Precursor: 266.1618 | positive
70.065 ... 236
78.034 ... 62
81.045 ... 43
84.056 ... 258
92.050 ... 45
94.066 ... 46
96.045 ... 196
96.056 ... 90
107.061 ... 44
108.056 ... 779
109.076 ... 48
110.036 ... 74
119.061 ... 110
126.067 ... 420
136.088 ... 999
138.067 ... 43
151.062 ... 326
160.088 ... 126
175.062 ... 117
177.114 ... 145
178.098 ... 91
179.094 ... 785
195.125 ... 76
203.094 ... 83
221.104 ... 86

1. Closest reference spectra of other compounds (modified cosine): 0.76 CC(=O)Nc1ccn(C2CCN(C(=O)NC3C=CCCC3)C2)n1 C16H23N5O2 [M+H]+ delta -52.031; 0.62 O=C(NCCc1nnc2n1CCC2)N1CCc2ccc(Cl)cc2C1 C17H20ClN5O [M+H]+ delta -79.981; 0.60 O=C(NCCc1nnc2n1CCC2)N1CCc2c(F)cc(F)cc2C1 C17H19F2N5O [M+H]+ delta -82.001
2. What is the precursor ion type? [M+H]+
3. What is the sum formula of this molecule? C12H19N5O2
4. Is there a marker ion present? 70.065 = pyrrolinium (proline/pyrrolidine immonium)
5. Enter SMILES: CCNC(=O)N1CCC(n2ccc(NC(C)=O)n2)C1
6. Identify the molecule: 3-(3-acetamido-1H-pyrazol-1-yl)-N-ethylpyrrolidine-1-carboxamide
7. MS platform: Bruker timsTOF Pro 2
8. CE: 40 eV
9. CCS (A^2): 155.8
